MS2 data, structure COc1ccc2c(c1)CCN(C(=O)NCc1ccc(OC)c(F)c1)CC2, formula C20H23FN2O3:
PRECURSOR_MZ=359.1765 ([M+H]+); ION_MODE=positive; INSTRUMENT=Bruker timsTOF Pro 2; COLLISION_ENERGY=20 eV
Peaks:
m/z 178.124 intensidad 100 | m/z 204.102 intensidad 61 | m/z 359.177 intensidad 30 | m/z 139.056 intensidad 28 | m/z 233.129 intensidad 3 | m/z 149.096 intensidad 3
Ion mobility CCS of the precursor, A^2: 180.0
